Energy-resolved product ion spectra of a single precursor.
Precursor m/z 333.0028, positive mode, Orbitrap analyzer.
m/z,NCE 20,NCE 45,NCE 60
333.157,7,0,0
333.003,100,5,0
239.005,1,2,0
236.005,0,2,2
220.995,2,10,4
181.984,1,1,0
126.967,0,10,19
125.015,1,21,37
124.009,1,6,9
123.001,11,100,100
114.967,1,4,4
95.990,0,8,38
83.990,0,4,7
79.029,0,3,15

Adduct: [M+H]+
Formula: C14H9ClN4S2
Smiles: Clc1ccc(Cc2nnc3sc(-c4cccs4)nn23)cc1
Name: 3-(4-chlorobenzyl)-6-(2-thienyl)[1,2,4]triazolo[3,4-b][1,3,4]thiadiazole
